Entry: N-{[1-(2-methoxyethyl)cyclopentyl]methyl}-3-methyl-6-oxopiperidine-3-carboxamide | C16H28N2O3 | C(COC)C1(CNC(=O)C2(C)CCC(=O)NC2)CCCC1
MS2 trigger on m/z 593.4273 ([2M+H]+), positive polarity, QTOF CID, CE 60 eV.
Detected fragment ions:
#Peak m/z,Int.,annotation
109.102,10,C8H13+
112.076,17,C6H10NO+
126.128,7,C8H16N+
128.071,7,C6H10NO2+
138.128,2,C9H16N+
139.087,10,C7H11N2O+
157.098,8,C7H13N2O2+
169.098,2,C8H13N2O2+
236.165,100,C14H22NO2+
265.192,17,C15H25N2O2+
297.219,5,C16H29N2O3+
CCS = 244.8
